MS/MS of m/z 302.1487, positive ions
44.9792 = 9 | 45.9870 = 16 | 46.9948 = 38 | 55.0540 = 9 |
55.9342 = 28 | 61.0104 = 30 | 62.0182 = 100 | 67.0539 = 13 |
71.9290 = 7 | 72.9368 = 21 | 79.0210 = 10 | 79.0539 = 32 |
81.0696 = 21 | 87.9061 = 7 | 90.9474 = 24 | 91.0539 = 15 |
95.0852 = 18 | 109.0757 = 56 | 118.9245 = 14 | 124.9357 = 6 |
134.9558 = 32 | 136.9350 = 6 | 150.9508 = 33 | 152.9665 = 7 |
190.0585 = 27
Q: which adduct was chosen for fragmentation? [M+H]+. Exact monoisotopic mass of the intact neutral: 301.1426. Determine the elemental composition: C16H19N3O3. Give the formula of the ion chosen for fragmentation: C16H20N3O3+. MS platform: Orbitrap ID-X. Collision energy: 60% (normalized).
